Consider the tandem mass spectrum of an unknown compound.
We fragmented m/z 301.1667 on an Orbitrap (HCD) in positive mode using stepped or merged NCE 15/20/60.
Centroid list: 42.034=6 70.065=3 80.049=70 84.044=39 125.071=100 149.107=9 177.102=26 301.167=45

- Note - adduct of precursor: [M+H]+
- Elemental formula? C16H20N4O2
- Structure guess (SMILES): Cc1cc(OC2CCN(C(=O)Cn3cccc3)C2)nc(C)n1
